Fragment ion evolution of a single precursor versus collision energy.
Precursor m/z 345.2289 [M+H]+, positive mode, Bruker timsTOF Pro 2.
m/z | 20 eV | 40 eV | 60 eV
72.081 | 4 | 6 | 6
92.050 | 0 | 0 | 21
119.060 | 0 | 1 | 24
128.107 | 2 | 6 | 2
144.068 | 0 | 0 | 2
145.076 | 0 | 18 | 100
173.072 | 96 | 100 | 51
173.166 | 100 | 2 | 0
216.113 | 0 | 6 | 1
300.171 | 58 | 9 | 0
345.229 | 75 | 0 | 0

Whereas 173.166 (C9H21N2O+) is the most intense fragment under gentle conditions, 145.076 (C9H9N2+) prevails under harsh ones.
Major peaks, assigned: 300.171 C17H22N3O2+, 173.166 C9H21N2O+, 173.072 C10H9N2O+, 145.076 C9H9N2+, 119.060 C7H7N2+, 92.050 C6H6N+
What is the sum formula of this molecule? C19H28N4O2
In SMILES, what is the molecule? Cc1cccn2cc(CC(=O)N(CCN(C)C)CC3CCCO3)nc12
